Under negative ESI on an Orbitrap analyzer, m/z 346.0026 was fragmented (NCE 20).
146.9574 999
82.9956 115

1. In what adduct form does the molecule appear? [M-H]-
2. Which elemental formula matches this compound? C13H11F2NO4S2
3. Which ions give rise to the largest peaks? 82.9956 C4H3S-
4. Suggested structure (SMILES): CN(C(C(=O)O)c1c(F)cccc1F)S(=O)(=O)c1ccsc1
